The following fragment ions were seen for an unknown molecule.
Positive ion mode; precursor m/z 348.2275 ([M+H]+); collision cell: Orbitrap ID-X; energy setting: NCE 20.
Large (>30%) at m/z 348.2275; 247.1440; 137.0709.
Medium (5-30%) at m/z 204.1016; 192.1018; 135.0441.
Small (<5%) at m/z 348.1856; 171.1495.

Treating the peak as [M+H]+ leaves a neutral of 348.2275 - 1.0073 = 347.2202 Da.
Note: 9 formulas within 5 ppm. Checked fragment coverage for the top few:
C14H30ClN7O +0.5 ppm, 81%
C19H29N3O3 -1.9 ppm, 100%
C12H29N9OS -3.9 ppm, 81%
best_formula=C19H29N3O3 ppm_error=-1.9 rdbe=7
Fragment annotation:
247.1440 C14H19N2O2+, loss of C5H11NO
204.1016 C12H14NO2+, loss of C7H16N2O
192.1018 C11H14NO2+, loss of C8H16N2O
137.0709 C7H9N2O+, loss of C12H21NO2
135.0441 C8H7O2+, loss of C11H23N3O; methylenedioxybenzyl or methoxybenzoyl
Possible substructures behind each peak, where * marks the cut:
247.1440 *CN1CCCN(C(=O)c2ccccc2OC)CC1
135.0441 *C(=O)c1ccccc1OC
Correct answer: CCN(CC)C(=O)CN1CCCN(C(=O)c2ccccc2OC)CC1 with formula C19H29N3O3
